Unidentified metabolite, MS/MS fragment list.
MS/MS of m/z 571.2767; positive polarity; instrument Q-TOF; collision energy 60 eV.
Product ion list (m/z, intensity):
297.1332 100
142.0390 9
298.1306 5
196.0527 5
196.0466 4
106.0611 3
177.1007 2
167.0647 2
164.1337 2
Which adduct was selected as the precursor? [2M+Na]+
What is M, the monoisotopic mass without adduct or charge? 274.1430
Give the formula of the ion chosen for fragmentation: C28H36N8NaO4+
Key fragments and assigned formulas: 297.1332 C14H18N4NaO2+, 142.0390 C8H4N3+
Fragment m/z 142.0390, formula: C8H4N3+
Molecular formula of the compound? C14H18N4O2
Which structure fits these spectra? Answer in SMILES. CC(C)(C)C(=O)NCCc1nc(-c2ccccn2)no1
